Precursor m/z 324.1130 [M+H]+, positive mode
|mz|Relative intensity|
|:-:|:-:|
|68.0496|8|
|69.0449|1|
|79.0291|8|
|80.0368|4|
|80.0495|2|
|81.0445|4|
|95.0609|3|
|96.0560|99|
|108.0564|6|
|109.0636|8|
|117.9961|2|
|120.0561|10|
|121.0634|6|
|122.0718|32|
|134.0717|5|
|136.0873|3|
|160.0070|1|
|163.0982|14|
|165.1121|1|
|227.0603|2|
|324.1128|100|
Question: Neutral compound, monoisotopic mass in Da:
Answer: 323.1052
Question: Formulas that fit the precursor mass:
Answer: C13H17N5O3S (+1.6 ppm), C11H14FN9S (-6.1 ppm), C13H22FNO3S2 (+9.9 ppm); 56 CHNOPSFCl formulas within 10 ppm
Question: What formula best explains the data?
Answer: C13H17N5O3S
Question: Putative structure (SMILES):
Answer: Cc1noc(C)c1S(=O)(=O)N1CCN(c2ncccn2)CC1
Question: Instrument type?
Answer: Bruker timsTOF Pro 2
Question: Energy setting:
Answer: 20/40/60 eV combined
Question: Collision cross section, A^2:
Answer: 168.7
